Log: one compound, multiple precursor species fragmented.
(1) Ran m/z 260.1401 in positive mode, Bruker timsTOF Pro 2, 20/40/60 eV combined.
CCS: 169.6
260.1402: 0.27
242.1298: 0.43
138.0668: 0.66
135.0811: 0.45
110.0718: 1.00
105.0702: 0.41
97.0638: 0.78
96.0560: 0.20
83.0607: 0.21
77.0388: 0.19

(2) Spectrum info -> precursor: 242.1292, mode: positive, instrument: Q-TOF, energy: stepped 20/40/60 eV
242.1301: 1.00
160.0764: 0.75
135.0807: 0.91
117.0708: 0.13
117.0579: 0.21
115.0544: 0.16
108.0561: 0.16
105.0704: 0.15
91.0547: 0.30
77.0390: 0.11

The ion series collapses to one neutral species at 259.1328 from 260.1401 as [M+H]+, 259.1325 from 242.1292 as [M+H-H2O]+.
Which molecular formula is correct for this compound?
C14H17N3O2
Which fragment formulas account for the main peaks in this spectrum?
from the [M+H-H2O]+ precursor, 160.0764 C10H10NO+; 135.0807 C9H11O+; 117.0579 C8H7N+; 115.0544 C9H7+; 91.0547 C7H7+
Output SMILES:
c1c(C)cc(C)cc1OCC(=O)Nc1cc(C)n[nH]1
